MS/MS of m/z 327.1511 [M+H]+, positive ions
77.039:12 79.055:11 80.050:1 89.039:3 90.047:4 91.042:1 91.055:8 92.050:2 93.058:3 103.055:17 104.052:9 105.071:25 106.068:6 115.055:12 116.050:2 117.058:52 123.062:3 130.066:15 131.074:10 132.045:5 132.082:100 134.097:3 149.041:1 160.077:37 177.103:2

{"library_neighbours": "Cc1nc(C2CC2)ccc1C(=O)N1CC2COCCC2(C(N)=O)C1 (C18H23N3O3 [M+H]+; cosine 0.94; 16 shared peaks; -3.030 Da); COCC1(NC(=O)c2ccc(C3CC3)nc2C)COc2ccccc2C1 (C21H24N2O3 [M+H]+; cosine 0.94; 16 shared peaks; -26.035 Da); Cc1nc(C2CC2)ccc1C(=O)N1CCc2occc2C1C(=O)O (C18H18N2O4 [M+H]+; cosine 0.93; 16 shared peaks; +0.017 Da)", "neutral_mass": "326.1431", "formula": "C19H19FN2O2", "precursor_ion": "C19H20FN2O2+", "groups": "amide; benzene ring; pyridine; aryl fluoride", "smiles": "c1(F)ccc2c(c1)CC(NC(=O)c1ccc(C3CC3)nc1C)CO2", "instrument": "Bruker timsTOF Pro 2", "collision_energy": "60 eV", "ccs": "184.0"}
